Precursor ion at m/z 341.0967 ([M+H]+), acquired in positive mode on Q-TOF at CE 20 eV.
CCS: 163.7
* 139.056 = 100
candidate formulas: C15H17FN2O4S (+0.3 ppm), C14H20F3O2PS (+6.0 ppm), C19H17O4P (+8.8 ppm); 94 CHNOPSFCl formulas within 10 ppm
formula: C15H17FN2O4S
smiles: COc1ccc(CS(=O)C(C)C(=O)Nc2cc(C)no2)cc1F
name: 2-[(3-fluoro-4-methoxyphenyl)methanesulfinyl]-N-(3-methyl-1,2-oxazol-5-yl)propanamide
